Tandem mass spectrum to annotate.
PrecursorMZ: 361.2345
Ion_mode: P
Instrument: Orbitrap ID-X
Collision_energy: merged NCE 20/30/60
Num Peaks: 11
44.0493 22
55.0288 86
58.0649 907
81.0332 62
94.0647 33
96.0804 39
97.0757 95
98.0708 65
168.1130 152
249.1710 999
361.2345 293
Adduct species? [M+NH4]+. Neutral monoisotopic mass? 343.2008. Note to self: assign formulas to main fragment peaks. 249.1710 C13H21N4O+, 97.0757 C5H9N2+, 96.0804 C6H10N+, 81.0332 C5H5O+, 58.0649 C3H8N+. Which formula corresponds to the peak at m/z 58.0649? C3H8N+. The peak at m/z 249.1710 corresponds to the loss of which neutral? C5H8N2O. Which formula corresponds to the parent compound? C18H25N5O2. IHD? 9. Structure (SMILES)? C(C)(C)(C)OC(=O)N1CCCN(c2cc(-c3ccncc3)[nH]n2)CC1.
